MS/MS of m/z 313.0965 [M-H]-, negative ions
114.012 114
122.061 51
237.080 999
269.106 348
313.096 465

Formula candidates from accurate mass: C14H25Cl2FS (-0.1 ppm), C14H19ClN2O4 (+1.4 ppm), C15H20ClFN2S (+5.7 ppm), C14H20Cl2N4 (-8.7 ppm), C11H23ClN2O4S (-9.3 ppm); 54 CHNOPSFCl formulas within 10 ppm
Best-fit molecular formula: C14H19ClN2O4
Structure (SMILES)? COCC1(C(=O)O)CCCN(C(=O)c2cc(Cl)cn2C)C1
Any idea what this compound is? 1-(4-chloro-1-methyl-1H-pyrrole-2-carbonyl)-3-(methoxymethyl)piperidine-3-carboxylic acid
MS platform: Bruker timsTOF Pro 2
Which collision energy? 20 eV
Collision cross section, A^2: 170.7
